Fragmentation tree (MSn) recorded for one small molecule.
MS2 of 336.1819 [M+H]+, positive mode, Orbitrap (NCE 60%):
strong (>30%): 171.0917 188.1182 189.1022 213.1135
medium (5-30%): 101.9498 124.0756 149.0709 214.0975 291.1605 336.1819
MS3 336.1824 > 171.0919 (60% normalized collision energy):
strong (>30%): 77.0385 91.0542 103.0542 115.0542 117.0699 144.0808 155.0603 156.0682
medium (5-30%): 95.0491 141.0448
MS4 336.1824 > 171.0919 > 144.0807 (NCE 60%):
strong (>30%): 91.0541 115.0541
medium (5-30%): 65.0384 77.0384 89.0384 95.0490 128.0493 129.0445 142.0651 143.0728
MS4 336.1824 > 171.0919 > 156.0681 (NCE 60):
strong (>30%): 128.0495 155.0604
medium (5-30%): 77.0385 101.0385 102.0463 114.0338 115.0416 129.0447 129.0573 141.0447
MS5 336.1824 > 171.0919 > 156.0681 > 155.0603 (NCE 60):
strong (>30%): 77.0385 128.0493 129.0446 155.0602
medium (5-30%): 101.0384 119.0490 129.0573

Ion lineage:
C19H22N5O+ -(C8H11N3O)-> C11H11N2+ -(CHN)-> C10H10N+
C19H22N5O+ -(C8H11N3O)-> C11H11N2+ -(CH3)-> C10H8N2+ -(H)-> C10H7N2+
1. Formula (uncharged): C19H21N5O
2. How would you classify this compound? Diazanaphthalenes / Benzodiazines
3. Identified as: 2-[(4,6,8-trimethylquinazolin-2-yl)amino]-3,4,5,6,7,8-hexahydroquinazolin-4-one
4. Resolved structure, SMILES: Cc1cc(C)c2nc(Nc3nc(=O)c4c([nH]3)CCCC4)nc(C)c2c1
